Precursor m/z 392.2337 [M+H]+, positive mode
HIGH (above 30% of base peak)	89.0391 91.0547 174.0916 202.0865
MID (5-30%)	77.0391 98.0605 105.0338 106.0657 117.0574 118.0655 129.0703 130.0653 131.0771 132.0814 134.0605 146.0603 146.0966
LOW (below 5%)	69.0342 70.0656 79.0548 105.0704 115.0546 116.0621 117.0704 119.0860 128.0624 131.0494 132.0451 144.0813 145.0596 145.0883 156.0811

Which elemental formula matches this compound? C24H29N3O2
Identify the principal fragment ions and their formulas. 202.0865 C12H12NO2+, 174.0916 C11H12NO+, 105.0338 C7H5O+, 91.0547 C7H7+, 89.0391 C7H5+
Neutral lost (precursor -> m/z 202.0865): C12H18N2
Marker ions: 105.0338 = benzoyl; 91.0547 = benzyl/tropylium
Predicted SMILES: Cc1ccc(C)c(N2CCN(C(=O)c3ccc(CN4CCCC4=O)cc3)CC2)c1
Which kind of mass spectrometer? Bruker timsTOF Pro 2
Energy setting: 60 eV
CCS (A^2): 210.2
